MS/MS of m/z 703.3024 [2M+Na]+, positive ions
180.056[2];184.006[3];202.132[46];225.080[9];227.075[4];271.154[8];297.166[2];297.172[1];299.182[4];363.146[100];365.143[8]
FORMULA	C15H24N4O3S
FRAGMENTS	363.146 C15H24N4NaO3S+; 225.080 C9H13N4OS+; 202.132 C10H17N3Na+; 184.006 C7H6NO3S+
GROUPS	amide; sulfonamide; pyrrolidine; pyrazole
SMILES	Cc1cc(C)n(CC2CCCN2C(=O)CN2CCCS2(=O)=O)n1
NAME	2-(2-{2-[(3,5-dimethyl-1H-pyrazol-1-yl)methyl]pyrrolidin-1-yl}-2-oxoethyl)-1lambda6,2-thiazolidine-1,1-dione
INSTRUMENT	Bruker timsTOF Pro 2
COLLISION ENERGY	60 eV
CCS	244.5
